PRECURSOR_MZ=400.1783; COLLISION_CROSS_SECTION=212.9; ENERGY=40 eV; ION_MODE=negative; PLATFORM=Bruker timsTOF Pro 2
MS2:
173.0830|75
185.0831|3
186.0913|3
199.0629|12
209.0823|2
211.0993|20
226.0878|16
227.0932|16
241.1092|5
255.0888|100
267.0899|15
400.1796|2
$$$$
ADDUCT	[M-H]-
FORMULA	C23H23N5O2
SMILES	Cc1c(-c2ccncc2)n[nH]c1NC(=O)C1CC(=O)N(c2ccc3c(c2)CCC3)C1
